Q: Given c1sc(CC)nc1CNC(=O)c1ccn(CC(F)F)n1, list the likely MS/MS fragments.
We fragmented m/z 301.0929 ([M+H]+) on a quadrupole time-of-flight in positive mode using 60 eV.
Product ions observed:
70.996 (61.9)
80.038 (2.7)
81.045 (2.7) [C4H5N2+]
84.025 (2.7)
95.025 (13.7) [C4H3N2O+]
108.033 (10.1) [C5H4N2O+]
126.038 (36.9)
139.031 (31.1) [C6H4FN2O+]
159.037 (100.0) [C6H5F2N2O+]
CCS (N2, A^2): 167.5
